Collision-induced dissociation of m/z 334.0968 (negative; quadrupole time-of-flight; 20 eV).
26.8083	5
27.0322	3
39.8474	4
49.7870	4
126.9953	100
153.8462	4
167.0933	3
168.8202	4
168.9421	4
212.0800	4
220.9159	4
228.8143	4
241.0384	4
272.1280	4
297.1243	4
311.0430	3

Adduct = [M-H]-
Candidate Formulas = C11H15F2N5O5 (-0.1 ppm), C10H21F3N3O2PS (-1.0 ppm), C16H18ClN3O3 (+1.2 ppm); 72 CHNOPSFCl formulas within 10 ppm
Formula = C16H18ClN3O3
Fragments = 126.9953 C6H4ClO-
Smiles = Cn1nccc1C1OCCC1NC(=O)COc1cccc(Cl)c1
